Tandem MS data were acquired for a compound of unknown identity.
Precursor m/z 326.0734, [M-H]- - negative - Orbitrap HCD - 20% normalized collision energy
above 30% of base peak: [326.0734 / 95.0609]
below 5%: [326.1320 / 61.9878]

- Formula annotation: C14H18ClN3O2S
- Structural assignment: Cc1cc(C)n(CC(C)NS(=O)(=O)c2ccc(Cl)cc2)n1
